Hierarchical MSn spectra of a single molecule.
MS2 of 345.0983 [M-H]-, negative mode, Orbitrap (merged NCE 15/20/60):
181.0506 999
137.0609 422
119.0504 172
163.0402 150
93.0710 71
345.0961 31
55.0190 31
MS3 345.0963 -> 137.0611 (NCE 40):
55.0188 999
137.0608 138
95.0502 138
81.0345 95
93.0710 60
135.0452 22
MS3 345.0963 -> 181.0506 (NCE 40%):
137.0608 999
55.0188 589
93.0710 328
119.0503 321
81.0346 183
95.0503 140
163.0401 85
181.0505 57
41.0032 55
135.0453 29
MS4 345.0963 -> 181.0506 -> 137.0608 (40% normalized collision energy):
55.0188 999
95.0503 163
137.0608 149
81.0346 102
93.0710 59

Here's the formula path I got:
C18H17O7- -(C10H8O5)-> C8H9O2-
C18H17O7- -(C9H8O3)-> C9H9O4- -(CO2)-> C8H9O2-
formula	C18H18O7
smiles	Cc1cc(C(=O)Oc2c(C)cc(C(=O)O)c(O)c2C)c(O)c(C)c1O
name	4-(2,4-dihydroxy-3,5-dimethylbenzoyl)oxy-2-hydroxy-3,5-dimethylbenzoic acid
